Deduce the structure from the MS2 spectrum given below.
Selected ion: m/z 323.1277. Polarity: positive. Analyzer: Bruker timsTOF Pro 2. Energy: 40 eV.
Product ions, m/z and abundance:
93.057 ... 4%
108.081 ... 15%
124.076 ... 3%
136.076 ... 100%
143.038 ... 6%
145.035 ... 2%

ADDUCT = [M+H]+
FORMULA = C15H19ClN4O2
GROUPS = amide; pyridine; pyrazole; aryl chloride
SMILES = Cc1cc(C)c(CNC(=O)Cn2nc(C)c(Cl)c2C)c(=O)[nH]1
NAME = 2-(4-chloro-3,5-dimethyl-1H-pyrazol-1-yl)-N-[(4,6-dimethyl-2-oxo-1,2-dihydropyridin-3-yl)methyl]acetamide
